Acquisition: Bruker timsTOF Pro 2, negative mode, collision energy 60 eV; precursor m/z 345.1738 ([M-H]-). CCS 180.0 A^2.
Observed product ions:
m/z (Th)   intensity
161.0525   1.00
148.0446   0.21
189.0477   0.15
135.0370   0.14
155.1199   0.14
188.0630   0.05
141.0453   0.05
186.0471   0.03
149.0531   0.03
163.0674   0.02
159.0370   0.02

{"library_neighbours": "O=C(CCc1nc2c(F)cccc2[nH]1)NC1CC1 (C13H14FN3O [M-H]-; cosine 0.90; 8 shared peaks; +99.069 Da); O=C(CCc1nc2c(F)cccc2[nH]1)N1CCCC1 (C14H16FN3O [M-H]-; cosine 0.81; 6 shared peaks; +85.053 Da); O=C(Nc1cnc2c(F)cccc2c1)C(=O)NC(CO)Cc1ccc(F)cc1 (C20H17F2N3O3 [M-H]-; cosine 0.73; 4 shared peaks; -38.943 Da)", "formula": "C18H23FN4O2", "fragments": "189.0477 C10H6FN2O-, 188.0630 C10H7FN3-, 161.0525 C9H6FN2-, 155.1199 C8H15N2O-, 148.0446 C8H5FN2-, 141.0453 C9H5N2-, 135.0370 C7H4FN2-", "smiles": "CC(C)(C)C1CC(NC(=O)CCc2nc3c(F)cccc3[nH]2)C(=O)N1"}
